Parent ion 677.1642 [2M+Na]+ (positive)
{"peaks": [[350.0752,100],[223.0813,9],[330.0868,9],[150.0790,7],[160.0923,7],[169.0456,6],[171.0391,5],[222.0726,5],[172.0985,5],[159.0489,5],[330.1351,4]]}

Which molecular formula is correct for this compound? C15H18ClNO5
Precursor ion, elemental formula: C30H36Cl2N2NaO10+
Assigned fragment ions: 350.0752 C15H18ClNNaO5+, 222.0726 C9H13NNaO4+, 172.0985 C8H14NO3+
Top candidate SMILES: CCC(Oc1ccccc1Cl)C(=O)N1CCOC(C(=O)O)C1
Identify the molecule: 4-[2-(2-chlorophenoxy)butanoyl]morpholine-2-carboxylic acid
Instrument: Bruker timsTOF Pro 2
CE: 60 eV
CCS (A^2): 234.4
